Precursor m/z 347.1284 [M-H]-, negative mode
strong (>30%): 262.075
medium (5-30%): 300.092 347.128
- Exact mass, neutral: 348.1353
- Determine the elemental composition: C17H21ClN4O2
- Which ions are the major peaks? 262.075 C13H13ClN3O-
- Which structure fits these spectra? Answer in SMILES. Clc1ccc2[nH]c(C(=O)N3CCN(C(=O)NC(C)C)CC3)cc2c1
- So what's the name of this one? 4-(5-chloro-1H-indole-2-carbonyl)-N-(propan-2-yl)piperazine-1-carboxamide
- Instrument: Bruker timsTOF Pro 2
- Collision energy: 20 eV
- Collision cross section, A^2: 193.7
